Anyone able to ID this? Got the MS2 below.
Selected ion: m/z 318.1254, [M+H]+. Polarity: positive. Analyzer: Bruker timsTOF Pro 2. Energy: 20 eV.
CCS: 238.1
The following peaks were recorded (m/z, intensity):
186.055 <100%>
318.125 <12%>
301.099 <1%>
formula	C16H16FN3O3
smiles	c1cccc2c(=O)n(C)cc(C(=O)N3CC(F)CC3C(N)=O)c12
name	(2S,4R)-4-fluoro-1-(2-methyl-1-oxo-1,2-dihydroisoquinoline-4-carbonyl)pyrrolidine-2-carboxamide
